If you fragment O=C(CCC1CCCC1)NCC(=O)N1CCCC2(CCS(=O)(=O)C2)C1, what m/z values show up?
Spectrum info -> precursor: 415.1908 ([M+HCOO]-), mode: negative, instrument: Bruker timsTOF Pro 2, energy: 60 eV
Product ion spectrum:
63.9625 ... 57
123.0802 ... 17
124.0187 ... 15
140.1090 ... 22
142.0346 ... 5
180.1025 ... 100
181.1357 ... 37
194.1190 ... 9
197.1279 ... 12
197.1323 ... 10
217.1177 ... 5
305.0887 ... 7
Collision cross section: 198.0
